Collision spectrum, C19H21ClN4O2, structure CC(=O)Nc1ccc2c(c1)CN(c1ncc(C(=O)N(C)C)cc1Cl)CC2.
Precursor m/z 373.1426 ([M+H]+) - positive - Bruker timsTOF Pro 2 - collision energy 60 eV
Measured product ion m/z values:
111.9952 = 36% "C5H3ClN+"; 117.0580 = 44% "C8H7N+"; 120.0816 = 74% "C8H10N+"; 130.0655 = 29% "C9H8N+"; 131.0726 = 28% "C9H9N+"; 132.0793 = 90%; 139.9904 = 32% "C6H3ClNO+"; 167.0010 = 30% "C7H4ClN2O+"; 169.0167 = 100% "C7H6ClN2O+"; 189.1027 = 28% "C11H13N2O+"; 212.0586 = 62% "C9H11ClN3O+"
